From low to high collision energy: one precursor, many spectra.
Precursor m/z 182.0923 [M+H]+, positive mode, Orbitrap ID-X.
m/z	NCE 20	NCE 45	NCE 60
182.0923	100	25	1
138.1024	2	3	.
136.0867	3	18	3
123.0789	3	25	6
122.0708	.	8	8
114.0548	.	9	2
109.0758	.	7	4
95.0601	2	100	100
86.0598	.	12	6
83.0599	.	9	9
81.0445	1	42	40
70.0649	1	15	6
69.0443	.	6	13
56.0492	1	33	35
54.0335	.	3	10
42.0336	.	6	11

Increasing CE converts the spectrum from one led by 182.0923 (C8H12N3O2+) to one led by 95.0601 (C5H7N2+).
Fragmentation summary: 136.0867 C7H10N3+, 123.0789 C6H9N3+, 95.0601 C5H7N2+, 86.0598 C4H8NO+, 81.0445 C4H5N2+, 70.0649 C4H8N+, 69.0443 C3H5N2+, 56.0492 C3H6N+
Predicted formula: C8H11N3O2
Any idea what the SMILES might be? O=C(O)CN1CCn2ccnc2C1
